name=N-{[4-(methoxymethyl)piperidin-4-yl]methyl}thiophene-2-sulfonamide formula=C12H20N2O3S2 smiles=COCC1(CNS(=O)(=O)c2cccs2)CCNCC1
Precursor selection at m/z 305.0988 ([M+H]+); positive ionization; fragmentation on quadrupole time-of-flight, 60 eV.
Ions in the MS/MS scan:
146.957 100 C4H3O2S2+
98.991 53
82.066 37 C5H8N+
80.050 32 C5H6N+
108.081 26 C7H10N+
96.081 25 C6H10N+
94.066 25 C6H8N+
125.108 25 C7H13N2+
82.996 24 C4H3S+
98.097 21 C6H12N+
79.055 19 C6H7+
110.097 19 C7H12N+
77.039 18 C6H5+
81.071 12 C6H9+
142.124 8 C8H16NO+
91.055 6 C7H7+
81.058 6 C5H7N+
84.081 6 C5H10N+
93.058 4 C6H7N+
68.050 4 C4H6N+
